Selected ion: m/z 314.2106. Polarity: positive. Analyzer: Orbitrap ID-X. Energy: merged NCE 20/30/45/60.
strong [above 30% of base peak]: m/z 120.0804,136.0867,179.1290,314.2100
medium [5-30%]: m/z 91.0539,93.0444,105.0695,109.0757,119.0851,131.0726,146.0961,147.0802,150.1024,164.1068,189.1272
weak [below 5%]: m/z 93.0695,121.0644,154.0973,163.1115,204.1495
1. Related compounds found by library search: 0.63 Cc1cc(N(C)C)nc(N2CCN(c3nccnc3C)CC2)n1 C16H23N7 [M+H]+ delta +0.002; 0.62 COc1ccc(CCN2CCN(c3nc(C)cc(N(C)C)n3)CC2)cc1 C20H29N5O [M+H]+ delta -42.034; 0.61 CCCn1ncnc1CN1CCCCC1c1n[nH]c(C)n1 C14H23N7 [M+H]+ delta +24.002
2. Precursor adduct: [M+H]+
3. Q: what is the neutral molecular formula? C20H27NO2
4. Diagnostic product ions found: 91.0539 = benzyl/tropylium
5. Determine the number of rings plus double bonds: 8
6. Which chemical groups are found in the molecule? alcohol; aniline nitrogen; benzene ring
7. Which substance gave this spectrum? 1-(2-isopropyl-5-methylphenoxy)-3-(4-toluidino)-2-propanol
8. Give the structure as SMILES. c1cc(C(C)C)c(OCC(O)CNc2ccc(C)cc2)cc1C
